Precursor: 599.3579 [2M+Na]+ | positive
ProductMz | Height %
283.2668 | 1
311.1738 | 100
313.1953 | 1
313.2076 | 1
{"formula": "C17H24N2O2", "instrument": "Bruker timsTOF Pro 2", "collision_energy": "60 eV", "ccs": "246.6"}
